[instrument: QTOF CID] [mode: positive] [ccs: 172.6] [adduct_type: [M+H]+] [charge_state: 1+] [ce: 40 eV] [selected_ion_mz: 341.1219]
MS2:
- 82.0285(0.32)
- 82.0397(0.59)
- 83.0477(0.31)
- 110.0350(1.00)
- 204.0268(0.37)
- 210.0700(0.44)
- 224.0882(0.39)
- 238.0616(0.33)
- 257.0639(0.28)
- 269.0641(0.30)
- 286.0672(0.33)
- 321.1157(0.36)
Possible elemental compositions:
C15H15F3N4O2 (-0.3 ppm), C14H26Cl2N2OS (+1.0 ppm), C18H17FN4S (-3.4 ppm); 74 CHNOPSFCl formulas within 10 ppm
Molecular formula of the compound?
C15H15F3N4O2
Main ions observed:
321.1157 C15H15F2N4O2+, 286.0672 C11H9F3N4O2+, 238.0616 C13H8N3O2+, 224.0882 C12H12F2NO+, 204.0268 C8H5F3NO2+, 110.0350 C4H4N3O+, 83.0477 C5H7O+, 82.0397 C3H4N3+
Which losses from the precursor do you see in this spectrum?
FH (hydrogen fluoride) to 321.1157
What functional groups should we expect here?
amide; benzene ring; trifluoromethyl
SMILES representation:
Cn1nncc1C(=O)N1CC(C)(C)Oc2ccc(C(F)(F)F)cc21
